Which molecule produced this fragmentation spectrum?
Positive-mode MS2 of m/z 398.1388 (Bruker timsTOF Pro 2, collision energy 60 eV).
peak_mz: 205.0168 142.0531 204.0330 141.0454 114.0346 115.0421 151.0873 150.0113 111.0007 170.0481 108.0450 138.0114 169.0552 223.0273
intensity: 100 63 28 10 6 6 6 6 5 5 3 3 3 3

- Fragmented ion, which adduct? [M+H]+
- Which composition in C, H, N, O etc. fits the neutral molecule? C20H20ClN5O2
- Name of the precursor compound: 1-[1-(2-chlorophenyl)-1H-pyrazole-3-carbonyl]-4-(4-methoxypyridin-2-yl)piperazine
- Structure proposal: COc1ccnc(N2CCN(C(=O)c3ccn(-c4ccccc4Cl)n3)CC2)c1
